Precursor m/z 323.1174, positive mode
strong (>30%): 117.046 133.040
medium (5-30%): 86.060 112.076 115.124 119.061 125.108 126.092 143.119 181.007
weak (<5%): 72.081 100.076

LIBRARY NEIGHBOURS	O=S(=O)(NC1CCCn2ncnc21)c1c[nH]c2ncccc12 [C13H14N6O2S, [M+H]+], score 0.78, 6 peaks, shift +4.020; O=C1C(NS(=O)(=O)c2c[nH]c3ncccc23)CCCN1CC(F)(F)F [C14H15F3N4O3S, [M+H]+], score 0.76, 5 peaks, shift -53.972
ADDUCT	[M+H]+
NEUTRAL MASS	322.1100
CANDIDATE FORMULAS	C14H18N4O3S (+0.5 ppm), C9H21F2N2O6P (-1.3 ppm), C9H19ClN8OS (+3.2 ppm), C13H20ClF5O (-6.7 ppm); 60 CHNOPSFCl formulas within 10 ppm
FORMULA	C14H18N4O3S
FRAGMENTS	181.007 C7H5N2O2S+; 143.119 C7H15N2O+; 126.092 C7H12NO+; 117.046 C7H5N2+; 115.124 C6H15N2+
GROUPS	lactam; sulfonamide; pyridine; piperazine
SMILES	CN1CCN(S(=O)(=O)c2c[nH]c3ncccc23)C(C)(C)C1=O
INSTRUMENT	Bruker timsTOF Pro 2
COLLISION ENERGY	40 eV
CCS	169.3
